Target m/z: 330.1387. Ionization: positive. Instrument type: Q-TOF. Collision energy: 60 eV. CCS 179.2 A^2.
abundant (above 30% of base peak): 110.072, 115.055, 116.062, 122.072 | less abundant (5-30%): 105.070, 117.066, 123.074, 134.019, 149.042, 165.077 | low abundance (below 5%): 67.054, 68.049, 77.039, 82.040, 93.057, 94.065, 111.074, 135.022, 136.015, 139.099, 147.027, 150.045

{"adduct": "[M+H]+", "neutral_mass": "329.1310", "formula": "C16H19N5OS", "smiles": "C1CCn2c1nnc2CNC(=O)NC1CCSc2ccccc21"}
